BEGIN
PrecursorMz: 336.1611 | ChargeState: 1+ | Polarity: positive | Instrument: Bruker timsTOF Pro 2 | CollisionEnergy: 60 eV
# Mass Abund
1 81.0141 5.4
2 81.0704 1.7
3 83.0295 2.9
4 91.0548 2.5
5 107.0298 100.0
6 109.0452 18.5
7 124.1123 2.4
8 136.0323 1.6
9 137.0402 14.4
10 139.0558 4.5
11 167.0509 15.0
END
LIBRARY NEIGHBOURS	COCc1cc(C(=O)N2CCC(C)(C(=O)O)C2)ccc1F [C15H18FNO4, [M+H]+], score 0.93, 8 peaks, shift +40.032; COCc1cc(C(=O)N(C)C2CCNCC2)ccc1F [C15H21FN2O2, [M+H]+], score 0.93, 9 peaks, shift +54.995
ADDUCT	[M+H]+
NEUTRAL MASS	335.1533
CANDIDATE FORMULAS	C18H22FNO4 (+1.6 ppm), C16H19F2N5O (-5.8 ppm), C13H20F3N5O2 (-9.2 ppm); 40 CHNOPSFCl formulas within 10 ppm
FORMULA	C18H22FNO4
GROUPS	carboxylic acid; amide; methoxy; benzene ring; pyrrolidine; aryl fluoride
NAME	1-[4-fluoro-3-(methoxymethyl)benzoyl]-octahydro-1H-indole-2-carboxylic acid
SMILES	O(C)Cc1cc(C(=O)N2C(C(=O)O)CC3CCCCC32)ccc1F
